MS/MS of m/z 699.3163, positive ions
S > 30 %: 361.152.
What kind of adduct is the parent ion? [2M+Na]+. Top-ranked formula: C20H22N2O3. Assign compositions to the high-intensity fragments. 361.152 C20H22N2NaO3+. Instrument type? Bruker timsTOF Pro 2. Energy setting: stepped 20/40/60 eV. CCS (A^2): 271.7.
